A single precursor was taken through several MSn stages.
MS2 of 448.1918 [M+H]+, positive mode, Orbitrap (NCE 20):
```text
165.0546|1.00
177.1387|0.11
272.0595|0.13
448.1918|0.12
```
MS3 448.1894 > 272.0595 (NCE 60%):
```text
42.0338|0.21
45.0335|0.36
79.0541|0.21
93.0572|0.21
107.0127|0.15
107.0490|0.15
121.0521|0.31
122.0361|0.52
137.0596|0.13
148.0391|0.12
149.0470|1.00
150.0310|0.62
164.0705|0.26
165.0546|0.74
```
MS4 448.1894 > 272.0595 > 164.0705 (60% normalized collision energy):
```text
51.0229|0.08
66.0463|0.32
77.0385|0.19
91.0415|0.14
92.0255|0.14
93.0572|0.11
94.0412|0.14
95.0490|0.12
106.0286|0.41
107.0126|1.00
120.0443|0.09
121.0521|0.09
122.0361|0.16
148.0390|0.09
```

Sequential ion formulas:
C22H30N3O5S+ -(C11H16N2)-> C11H14NO5S+ -(C2H4O3S)-> C9H10NO2+
Formula	C22H29N3O5S
Smiles	COc1cccc(OC)c1C(=O)NCCS(=O)(=O)N1CCN(Cc2ccccc2)CC1
